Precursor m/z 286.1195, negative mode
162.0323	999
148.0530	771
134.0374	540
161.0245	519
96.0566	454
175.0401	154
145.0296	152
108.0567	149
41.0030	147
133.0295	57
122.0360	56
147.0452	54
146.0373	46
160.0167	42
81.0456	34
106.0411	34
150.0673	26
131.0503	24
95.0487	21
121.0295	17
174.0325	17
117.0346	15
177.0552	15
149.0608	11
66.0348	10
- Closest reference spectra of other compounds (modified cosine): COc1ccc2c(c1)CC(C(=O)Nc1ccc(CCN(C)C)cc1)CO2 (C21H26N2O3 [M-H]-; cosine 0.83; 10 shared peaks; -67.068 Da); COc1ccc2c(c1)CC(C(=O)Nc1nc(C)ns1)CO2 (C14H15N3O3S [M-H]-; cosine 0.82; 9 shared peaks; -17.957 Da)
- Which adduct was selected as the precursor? [M-H]-
- Assigned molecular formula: C15H17N3O3
- MS2 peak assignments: 148.0530 C9H8O2-; 134.0374 C8H6O2-; 96.0566 C4H6N3-
- List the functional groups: amide; methoxy; benzene ring; pyrazole
- Elucidated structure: COc1ccc2c(c1)CC(C(=O)Nc1cc(C)[nH]n1)CO2
- Instrument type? Orbitrap ID-X
- Which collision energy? NCE 60
